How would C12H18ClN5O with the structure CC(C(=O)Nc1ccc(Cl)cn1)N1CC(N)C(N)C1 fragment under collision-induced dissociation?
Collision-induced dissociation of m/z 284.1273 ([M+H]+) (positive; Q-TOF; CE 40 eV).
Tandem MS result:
128.1185(999)(C6H14N3+) 68.0497(337)(C4H6N+) 111.0921(245)(C6H11N2+) 94.0655(209)(C6H8N+) 85.0758(108)(C4H9N2+) 183.0326(90)(C8H8ClN2O+) 155.0386(66)(C7H8ClN2+) 82.0650(66)(C5H8N+) 129.0210(51)(C5H6ClN2+) 99.0922(39)(C5H11N2+) 71.0601(35)(C3H7N2+)
Collision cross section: 164.7
